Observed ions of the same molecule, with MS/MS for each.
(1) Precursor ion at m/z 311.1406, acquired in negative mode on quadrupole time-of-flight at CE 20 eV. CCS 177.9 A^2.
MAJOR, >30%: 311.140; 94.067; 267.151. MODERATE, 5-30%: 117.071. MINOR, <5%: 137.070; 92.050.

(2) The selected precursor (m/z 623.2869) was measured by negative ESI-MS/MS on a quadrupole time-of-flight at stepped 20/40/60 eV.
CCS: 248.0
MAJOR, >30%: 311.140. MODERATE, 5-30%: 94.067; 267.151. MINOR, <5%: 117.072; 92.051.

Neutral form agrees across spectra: 312.1479 from 311.1406 as [M-H]-; 312.1471 from 623.2869 as [2M-H]-.
Molecular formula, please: C18H20N2O3. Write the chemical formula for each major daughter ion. from the [2M-H]- precursor, 311.140 C18H19N2O3-, 267.151 C17H19N2O-, 94.067 C6H8N-. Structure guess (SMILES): N#CC1(C(=O)N2CC(C(=O)O)C(c3ccccc3)C2)CCCC1.
